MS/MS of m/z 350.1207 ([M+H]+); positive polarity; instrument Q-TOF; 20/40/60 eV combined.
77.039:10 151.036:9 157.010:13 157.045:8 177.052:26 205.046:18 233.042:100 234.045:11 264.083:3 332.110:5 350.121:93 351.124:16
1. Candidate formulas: C21H19NO2S (-0.6 ppm), C11H24ClNO9 (-1.5 ppm), C18H17F2NO4 (+2.5 ppm), C15H21F2NO4S (-7.2 ppm); 83 CHNOPSFCl formulas within 10 ppm
2. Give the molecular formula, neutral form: C18H17F2NO4
3. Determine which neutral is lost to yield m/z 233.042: C5H11NO2
4. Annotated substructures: amide, alcohol, benzene ring, aryl fluoride
5. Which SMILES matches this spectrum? CN(C(=O)c1cc(F)c(Oc2ccccc2)c(F)c1)C1COCC1O
